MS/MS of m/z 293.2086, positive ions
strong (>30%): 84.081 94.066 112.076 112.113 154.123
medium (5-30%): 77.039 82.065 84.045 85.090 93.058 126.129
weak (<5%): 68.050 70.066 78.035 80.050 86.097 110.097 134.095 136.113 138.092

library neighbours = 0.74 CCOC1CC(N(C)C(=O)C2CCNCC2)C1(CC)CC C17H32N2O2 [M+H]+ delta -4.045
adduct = [M+H]+
neutral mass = 292.2012
formula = C14H24N6O
diagnostic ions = 84.081 = tetrahydropyridinium (piperidine type)
smiles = CC(C)N1CCC(C(=O)N2CCCC2c2nnn[nH]2)CC1
instrument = Bruker timsTOF Pro 2
collision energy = 60 eV
ccs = 165.5
